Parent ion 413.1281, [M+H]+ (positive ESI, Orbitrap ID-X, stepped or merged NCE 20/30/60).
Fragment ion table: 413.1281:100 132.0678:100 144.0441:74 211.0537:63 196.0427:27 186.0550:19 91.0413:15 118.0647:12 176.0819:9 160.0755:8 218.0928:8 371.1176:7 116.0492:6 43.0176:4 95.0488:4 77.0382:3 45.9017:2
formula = C20H20N4O4S
smiles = c1ccc(-c2noc(C)c2C(=O)NN=C(C)c2ccc(NS(C)(=O)=O)cc2)cc1
